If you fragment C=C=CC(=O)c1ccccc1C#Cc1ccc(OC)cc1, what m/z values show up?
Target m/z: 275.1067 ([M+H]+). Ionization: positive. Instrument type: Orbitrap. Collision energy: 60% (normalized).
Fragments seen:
strong (>30%): 231.080 [C17H11O+] 215.085 [C17H11+] 203.085 232.088 [C17H12O+]
medium (5-30%): 204.093 260.083 [C18H12O2+] 216.093 [C17H12+] 214.077 [C17H10+] 275.107 [C19H15O2+] 189.069 [C15H9+] 244.088 [C18H12O+] 202.077 217.065 [C16H9O+] 91.054 [C7H7+] 259.075 [C18H11O2+] 243.080 [C18H11O+] 115.054 [C9H7+]
weak (<5%): 247.112 [C18H15O+] 274.099 [C19H14O2+]
